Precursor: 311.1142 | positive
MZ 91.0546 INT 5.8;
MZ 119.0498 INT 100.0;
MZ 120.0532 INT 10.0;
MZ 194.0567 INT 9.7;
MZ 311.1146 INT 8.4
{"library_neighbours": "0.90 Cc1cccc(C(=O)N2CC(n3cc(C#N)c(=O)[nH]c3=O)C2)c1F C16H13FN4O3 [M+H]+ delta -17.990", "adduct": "[M+H]+", "candidate_formulas": "C16H14N4O3 (+1.1 ppm), C9H14N10OS (-1.1 ppm), C9H20ClN6O2P (-1.5 ppm), C9H19N4O6P (+8.7 ppm), C11H20F2N4S2 (-9.1 ppm); 46 CHNOPSFCl formulas within 10 ppm", "formula": "C16H14N4O3", "fragments": "194.0567 C8H8N3O3+, 119.0498 C8H7O+, 91.0546 C7H7+", "groups": "amide; nitrile; benzene ring; pyrimidine", "smiles": "Cc1ccccc1C(=O)N1CC(n2cc(C#N)c(=O)[nH]c2=O)C1", "name": "1-[1-(2-methylbenzoyl)azetidin-3-yl]-2,4-dioxo-1,2,3,4-tetrahydropyrimidine-5-carbonitrile", "instrument": "Bruker timsTOF Pro 2", "collision_energy": "20 eV", "ccs": "177.7"}
